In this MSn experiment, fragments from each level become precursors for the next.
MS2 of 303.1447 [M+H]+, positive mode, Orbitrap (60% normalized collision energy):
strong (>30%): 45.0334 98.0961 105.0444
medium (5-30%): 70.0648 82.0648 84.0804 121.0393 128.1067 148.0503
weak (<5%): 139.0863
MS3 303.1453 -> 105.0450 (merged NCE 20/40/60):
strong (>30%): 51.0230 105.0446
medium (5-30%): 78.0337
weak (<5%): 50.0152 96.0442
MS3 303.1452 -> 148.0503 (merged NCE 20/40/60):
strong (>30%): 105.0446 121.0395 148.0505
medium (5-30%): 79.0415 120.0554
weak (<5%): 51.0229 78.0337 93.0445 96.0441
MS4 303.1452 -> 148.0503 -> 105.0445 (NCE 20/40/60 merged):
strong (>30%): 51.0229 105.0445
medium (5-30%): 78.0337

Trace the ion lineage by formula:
C15H19N4O3+ -(C9H14N2O3)-> C6H5N2+
C15H19N4O3+ -(C8H13NO2)-> C7H6N3O+ -(CHNO)-> C6H5N2+
{"formula": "C15H18N4O3", "smiles": "COCC(=O)N1CCCCC1c1nc(-c2cccnc2)no1", "name": "2-METHOXY-1-{2-[3-(PYRIDIN-3-YL)-1,2,4-OXADIAZOL-5-YL]PIPERIDIN-1-YL}ETHAN-1-ONE"}
